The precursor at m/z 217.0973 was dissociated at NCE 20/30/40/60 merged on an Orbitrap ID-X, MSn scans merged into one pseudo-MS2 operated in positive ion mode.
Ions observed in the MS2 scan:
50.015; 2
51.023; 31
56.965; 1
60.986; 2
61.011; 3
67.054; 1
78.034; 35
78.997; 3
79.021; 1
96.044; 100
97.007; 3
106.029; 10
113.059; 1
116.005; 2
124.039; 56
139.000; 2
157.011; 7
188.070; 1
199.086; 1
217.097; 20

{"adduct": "[M+H-H2O]+", "formula": "C12H14N2O3", "smiles": "O=C(O)C1CCCN(C(=O)c2ccccn2)C1"}
